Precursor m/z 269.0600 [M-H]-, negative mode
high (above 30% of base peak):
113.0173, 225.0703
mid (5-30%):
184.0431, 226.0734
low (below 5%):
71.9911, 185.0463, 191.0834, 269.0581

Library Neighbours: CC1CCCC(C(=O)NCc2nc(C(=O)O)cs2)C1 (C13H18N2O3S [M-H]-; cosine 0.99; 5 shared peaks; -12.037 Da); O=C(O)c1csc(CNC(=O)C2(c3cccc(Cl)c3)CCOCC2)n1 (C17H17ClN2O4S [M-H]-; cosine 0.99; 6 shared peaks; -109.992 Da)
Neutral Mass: 270.0674
Candidate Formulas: C11H14N2O4S (-0.6 ppm), C12H7FN6O (+2.7 ppm), C10H19ClO4S (-7.3 ppm), C8H13ClF2N4O2 (-8.3 ppm), C7H16ClN4O3P (+9.0 ppm); 38 CHNOPSFCl formulas within 10 ppm
Formula: C11H14N2O4S
Rdbe: 6
Smiles: O=C(O)c1csc(CNC(=O)C2CCCCO2)n1
Instrument: Bruker timsTOF Pro 2
Collision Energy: 20 eV
Ccs: 184.2
